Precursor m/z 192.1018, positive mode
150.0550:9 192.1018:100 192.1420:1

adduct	[M+H]+
neutral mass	191.0946
formula	C11H13NO2
fragments	150.0550 C8H8NO2+
smiles	O=C(O)c1cccc(N2CCCC2)c1
instrument	Orbitrap ID-X
collision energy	20% (normalized)
